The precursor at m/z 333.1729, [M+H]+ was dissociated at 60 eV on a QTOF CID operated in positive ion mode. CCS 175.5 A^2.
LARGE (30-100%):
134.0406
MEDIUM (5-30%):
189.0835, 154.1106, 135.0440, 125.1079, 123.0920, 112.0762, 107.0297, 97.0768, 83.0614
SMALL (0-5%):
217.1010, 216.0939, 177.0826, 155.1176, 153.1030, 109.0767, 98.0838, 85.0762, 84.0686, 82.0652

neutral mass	332.1649
formula	C17H21FN4O2
rdbe	9
groups	amide, tertiary amine, nitrile, benzene ring, piperazine, aryl fluoride
smiles	N#Cc1ccc(F)c(CN2CCN(C3(C(N)=O)CCOC3)CC2)c1
name	3-{4-[(5-cyano-2-fluorophenyl)methyl]piperazin-1-yl}oxolane-3-carboxamide
